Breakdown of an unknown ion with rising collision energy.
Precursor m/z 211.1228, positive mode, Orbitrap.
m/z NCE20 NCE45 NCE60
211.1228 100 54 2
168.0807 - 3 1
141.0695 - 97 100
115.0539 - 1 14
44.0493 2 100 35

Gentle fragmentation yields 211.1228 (C14H15N2+) as the main ion, while stronger fragmentation makes 141.0695 (C11H9+) the main ion.
1. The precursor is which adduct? [M+H]+
2. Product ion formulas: 141.0695 C11H9+, 44.0493 C2H6N+
3. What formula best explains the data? C14H14N2
4. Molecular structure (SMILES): c1ccc2c(CC3=NCCN3)cccc2c1
5. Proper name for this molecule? naphazoline
